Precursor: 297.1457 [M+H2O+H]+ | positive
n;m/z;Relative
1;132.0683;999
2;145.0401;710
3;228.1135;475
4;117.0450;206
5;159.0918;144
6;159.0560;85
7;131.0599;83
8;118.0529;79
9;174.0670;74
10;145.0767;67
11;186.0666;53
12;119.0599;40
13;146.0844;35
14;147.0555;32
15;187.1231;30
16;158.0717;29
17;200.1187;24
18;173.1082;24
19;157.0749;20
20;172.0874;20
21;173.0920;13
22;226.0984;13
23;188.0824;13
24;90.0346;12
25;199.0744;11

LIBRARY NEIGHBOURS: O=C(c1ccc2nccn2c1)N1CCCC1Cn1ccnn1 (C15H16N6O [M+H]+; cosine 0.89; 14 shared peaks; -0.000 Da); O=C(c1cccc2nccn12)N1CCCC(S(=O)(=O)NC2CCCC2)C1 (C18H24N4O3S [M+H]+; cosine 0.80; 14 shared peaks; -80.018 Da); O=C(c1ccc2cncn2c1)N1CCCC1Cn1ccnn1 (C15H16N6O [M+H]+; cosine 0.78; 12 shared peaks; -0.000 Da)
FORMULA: C14H18N2O4
FRAGMENTS: 145.0401 C8H5N2O+, 132.0683 C8H8N2+, 117.0450 C7H5N2+
SMILES: O=C(O)CCN(C(=O)c1cccnc1)C1CCOCC1
NAME: 3-[N-(oxan-4-yl)-1-(pyridin-3-yl)formamido]propanoic acid
INSTRUMENT: Bruker timsTOF Pro 2
COLLISION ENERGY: 40 eV
CCS: 168.2
